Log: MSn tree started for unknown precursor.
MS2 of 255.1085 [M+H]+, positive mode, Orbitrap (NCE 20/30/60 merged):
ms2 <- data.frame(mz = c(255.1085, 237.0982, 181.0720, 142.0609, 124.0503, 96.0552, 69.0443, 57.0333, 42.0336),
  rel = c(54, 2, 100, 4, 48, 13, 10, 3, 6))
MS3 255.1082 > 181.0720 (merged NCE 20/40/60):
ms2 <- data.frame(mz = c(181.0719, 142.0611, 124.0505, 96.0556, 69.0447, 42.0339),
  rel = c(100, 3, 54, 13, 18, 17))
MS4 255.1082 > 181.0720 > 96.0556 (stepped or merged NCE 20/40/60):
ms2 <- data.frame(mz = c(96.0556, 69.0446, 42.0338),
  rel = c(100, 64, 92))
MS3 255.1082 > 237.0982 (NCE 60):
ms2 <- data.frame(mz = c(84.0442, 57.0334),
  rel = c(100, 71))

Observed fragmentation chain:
C10H15N4O4+ -(C3H6O2)-> C7H9N4O2+
C10H15N4O4+ -(H2O)-> C10H13N4O3+
1. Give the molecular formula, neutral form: C10H14N4O4
2. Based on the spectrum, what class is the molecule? Purines and purine derivatives
3. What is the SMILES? Cn1c(=O)c2c(ncn2CC(O)CO)n(C)c1=O
4. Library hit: dyphylline
5. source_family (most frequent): Rutaceae
